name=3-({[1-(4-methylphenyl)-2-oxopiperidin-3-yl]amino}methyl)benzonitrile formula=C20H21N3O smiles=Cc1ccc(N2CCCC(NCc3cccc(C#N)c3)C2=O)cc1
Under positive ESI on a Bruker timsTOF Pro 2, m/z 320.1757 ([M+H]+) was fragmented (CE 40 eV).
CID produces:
M/Z, Int.
89.0396, 6
91.0547, 2
116.0503, 100
118.0659, 6
120.0814, 2
130.0662, 3
144.0816, 4
145.0893, 6
158.0973, 5
160.1128, 65
172.1125, 4
173.1204, 10
185.1082, 36
275.1549, 3
Ion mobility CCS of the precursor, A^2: 187.9
